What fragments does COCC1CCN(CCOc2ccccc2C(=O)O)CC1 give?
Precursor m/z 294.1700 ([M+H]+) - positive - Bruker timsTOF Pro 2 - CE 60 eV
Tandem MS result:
ProductMz = 79.0549, 80.0504, 82.0659, 94.0653, 96.0813, 108.0818, 114.0922, 121.0288
relative abundance = 63, 28, 32, 69, 94, 29, 100, 52
ion = C6H7+, C5H6N+, C5H8N+, C6H8N+, C6H10N+, C7H10N+, C6H12NO+, C7H5O2+
